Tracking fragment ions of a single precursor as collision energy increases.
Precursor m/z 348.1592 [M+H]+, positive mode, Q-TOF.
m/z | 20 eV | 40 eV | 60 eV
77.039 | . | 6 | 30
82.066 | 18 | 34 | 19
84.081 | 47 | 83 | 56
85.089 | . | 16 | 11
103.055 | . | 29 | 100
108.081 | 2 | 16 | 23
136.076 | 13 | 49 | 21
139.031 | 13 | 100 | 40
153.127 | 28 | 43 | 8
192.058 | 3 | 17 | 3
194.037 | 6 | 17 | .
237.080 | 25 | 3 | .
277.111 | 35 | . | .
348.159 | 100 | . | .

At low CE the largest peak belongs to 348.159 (C17H23ClN5O+); by high CE, 103.055 (C8H7+) is largest.
1. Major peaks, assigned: 139.031 C8H8Cl+, 103.055 C8H7+, 85.089 C5H11N+, 84.081 C5H10N+, 82.066 C5H8N+, 77.039 C6H5+
2. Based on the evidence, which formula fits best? C17H22ClN5O
3. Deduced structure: Cc1c(C(=O)NC(C)c2cccc(Cl)c2)nnn1C1CCNCC1
